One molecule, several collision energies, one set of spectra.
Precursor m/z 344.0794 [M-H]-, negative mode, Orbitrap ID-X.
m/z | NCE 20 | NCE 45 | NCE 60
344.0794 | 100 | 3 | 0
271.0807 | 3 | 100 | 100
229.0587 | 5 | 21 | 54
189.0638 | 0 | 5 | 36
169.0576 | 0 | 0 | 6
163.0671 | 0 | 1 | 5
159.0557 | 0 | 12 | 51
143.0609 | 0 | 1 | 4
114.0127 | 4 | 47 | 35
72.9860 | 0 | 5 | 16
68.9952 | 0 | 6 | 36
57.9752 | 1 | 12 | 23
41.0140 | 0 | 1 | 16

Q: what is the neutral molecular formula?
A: C13H14F3N5OS
Q: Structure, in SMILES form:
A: Cc1nnc(NC(=O)Cn2nc(C(F)(F)F)c3c2CCCC3)s1
Q: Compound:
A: N-(5-methyl-1,3,4-thiadiazol-2-yl)-2-[3-(trifluoromethyl)-4,5,6,7-tetrahydro-1H-indazol-1-yl]acetamide
